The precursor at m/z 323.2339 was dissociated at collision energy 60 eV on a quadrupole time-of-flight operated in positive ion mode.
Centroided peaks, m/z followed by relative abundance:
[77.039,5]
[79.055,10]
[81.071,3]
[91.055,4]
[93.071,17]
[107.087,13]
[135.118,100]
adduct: [M+H]+
formula: C18H30N2O3
groups: amide; alcohol; tertiary amine; piperazine
name: (2S)-3-[4-(adamantane-1-carbonyl)piperazin-1-yl]propane-1,2-diol
smiles: O=C(N1CCN(CC(O)CO)CC1)C12CC3CC(CC(C3)C1)C2
